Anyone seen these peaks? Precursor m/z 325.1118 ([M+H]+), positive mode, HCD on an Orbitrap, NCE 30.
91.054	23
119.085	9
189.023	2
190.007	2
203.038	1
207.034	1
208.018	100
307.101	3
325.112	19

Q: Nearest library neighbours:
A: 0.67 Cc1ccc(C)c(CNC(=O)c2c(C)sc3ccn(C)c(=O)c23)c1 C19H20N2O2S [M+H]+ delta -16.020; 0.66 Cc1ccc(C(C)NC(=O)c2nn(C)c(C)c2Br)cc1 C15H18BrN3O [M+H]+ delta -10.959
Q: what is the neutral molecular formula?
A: C17H16N4OS
Q: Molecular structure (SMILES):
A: O=C(NCCCc1ccccc1)c1csc(-c2cnccn2)n1
